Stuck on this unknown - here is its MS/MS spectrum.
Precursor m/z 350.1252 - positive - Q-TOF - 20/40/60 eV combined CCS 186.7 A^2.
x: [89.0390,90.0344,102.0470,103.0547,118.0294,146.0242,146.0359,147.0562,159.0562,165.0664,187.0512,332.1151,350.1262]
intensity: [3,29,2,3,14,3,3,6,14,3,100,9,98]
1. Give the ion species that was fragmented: [M+H]+
2. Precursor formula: C18H16N5O3+
3. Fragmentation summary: 332.1151 C18H14N5O2+, 187.0512 C10H7N2O2+, 159.0562 C9H7N2O+, 118.0294 C7H4NO+, 90.0344 C6H4N+
4. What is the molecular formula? C18H15N5O3
5. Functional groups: amide, benzene ring, furan, pyrimidine
6. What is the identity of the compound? N-{5,6-dimethylfuro[2,3-d]pyrimidin-4-yl}-4-(5-methyl-1,3,4-oxadiazol-2-yl)benzamide
7. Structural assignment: Cc1nnc(-c2ccc(C(=O)Nc3ncnc4oc(C)c(C)c34)cc2)o1
